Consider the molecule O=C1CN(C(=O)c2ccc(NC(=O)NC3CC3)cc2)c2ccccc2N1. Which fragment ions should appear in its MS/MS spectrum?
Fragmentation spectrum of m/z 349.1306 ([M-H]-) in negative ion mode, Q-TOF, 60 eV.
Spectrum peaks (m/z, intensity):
* {102.0347, 0.03} "C7H4N-"
* {117.0459, 1.00} "C7H5N2-"
* {119.0610, 0.02} "C7H7N2-"
* {129.0460, 0.08} "C8H5N2-"
* {145.0408, 0.16} "C8H5N2O-"
* {147.0563, 0.19} "C8H7N2O-"
CCS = 191.5
